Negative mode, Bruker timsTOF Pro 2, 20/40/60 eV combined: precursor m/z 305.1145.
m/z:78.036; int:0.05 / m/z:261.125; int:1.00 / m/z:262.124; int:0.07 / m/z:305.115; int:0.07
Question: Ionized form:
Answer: [M-H]-
Question: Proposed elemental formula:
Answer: C15H18N2O5
Question: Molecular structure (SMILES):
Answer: C1OCCC12CC(NC(=O)c1cccc(C(=O)O)n1)CCO2
